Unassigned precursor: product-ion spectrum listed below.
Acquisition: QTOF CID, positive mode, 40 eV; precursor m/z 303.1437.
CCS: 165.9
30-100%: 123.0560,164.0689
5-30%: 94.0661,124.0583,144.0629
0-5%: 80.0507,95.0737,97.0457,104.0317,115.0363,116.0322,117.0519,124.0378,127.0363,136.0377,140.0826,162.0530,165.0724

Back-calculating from [M+H]+, 303.1437 - 1.0073 yields a neutral mass of 302.1364 Da.
A 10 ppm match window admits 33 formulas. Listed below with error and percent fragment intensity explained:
C10H18F4N4O2 -0.5 ppm, 99%
C11H22F3N2O2P -2.2 ppm, 99%
C13H17F3N4O +3.2 ppm, 100%
C12H19FN4O4 -8.6 ppm, 99%
Fragment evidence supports C13H17F3N4O and C10H18F4N4O2 equally; accepted formula C13H17F3N4O at +3.2 ppm with RDBE 6.
Fragment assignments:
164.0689 C7H9F3N+, loss of C6H9N3O
162.0530 C7H7F3N+, loss of C6H11N3O
136.0377 C5H5F3N+, loss of C8H13N3O
124.0378 C4H5F3N+, loss of C9H13N3O
123.0560 C6H7N2O+, loss of C7H11F3N2
Assign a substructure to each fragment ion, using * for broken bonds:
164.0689 *CC12CNCC1(C(F)(F)F)C2
162.0530 *CC12CNCC1(C(F)(F)F)C2
123.0560 *C(=O)c1cc(CC)[nH]n1
Record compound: rac-5-ethyl-N-{[(1R,5S)-5-(trifluoromethyl)-3-azabicyclo[3.1.0]hexan-1-yl]methyl}-1H-pyrazole-3-carboxamide [C13H17F3N4O] CCc1cc(C(=O)NCC23CNCC2(C(F)(F)F)C3)n[nH]1
